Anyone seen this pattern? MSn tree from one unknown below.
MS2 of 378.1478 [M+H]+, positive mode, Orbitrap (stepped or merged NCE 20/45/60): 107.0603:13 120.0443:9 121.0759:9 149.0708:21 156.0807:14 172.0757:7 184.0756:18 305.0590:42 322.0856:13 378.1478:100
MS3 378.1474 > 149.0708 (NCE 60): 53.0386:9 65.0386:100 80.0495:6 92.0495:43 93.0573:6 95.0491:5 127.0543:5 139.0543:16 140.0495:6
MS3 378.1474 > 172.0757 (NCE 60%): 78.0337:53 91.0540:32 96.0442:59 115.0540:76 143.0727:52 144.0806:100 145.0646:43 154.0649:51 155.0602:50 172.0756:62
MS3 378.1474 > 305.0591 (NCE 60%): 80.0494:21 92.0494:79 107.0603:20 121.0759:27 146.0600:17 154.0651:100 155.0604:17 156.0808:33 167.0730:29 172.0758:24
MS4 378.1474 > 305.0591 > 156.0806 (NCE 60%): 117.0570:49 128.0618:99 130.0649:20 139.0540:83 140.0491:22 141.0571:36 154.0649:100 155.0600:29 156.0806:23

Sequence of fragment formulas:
C18H24N3O4S+ -(C10H15NO3S)-> C8H9N2O+
C18H24N3O4S+ -(C4H11N)-> C14H13N2O4S+
{"formula": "C18H23N3O4S", "name": "2-[4-(butan-2-ylsulfamoyl)phenoxy]-N-(pyridin-4-ylmethyl)acetamide", "smiles": "CCC(C)NS(=O)(=O)c1ccc(OCC(=O)NCc2ccncc2)cc1"}
